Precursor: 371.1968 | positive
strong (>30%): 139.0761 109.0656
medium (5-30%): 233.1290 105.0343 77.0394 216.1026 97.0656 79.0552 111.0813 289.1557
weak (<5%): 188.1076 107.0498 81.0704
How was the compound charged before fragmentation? [M+H]+. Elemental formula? C21H26N2O4. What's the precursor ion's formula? C21H27N2O4+. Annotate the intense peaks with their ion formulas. 233.1290 C13H17N2O2+, 139.0761 C8H11O2+, 109.0656 C7H9O+, 105.0343 C7H5O+, 77.0394 C6H5+. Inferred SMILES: COCC(NC(=O)C1CCN(C(=O)c2ccccc2)CC1)c1ccc(C)o1. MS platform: Bruker timsTOF Pro 2. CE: 20/40/60 eV combined. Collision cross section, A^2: 190.5.
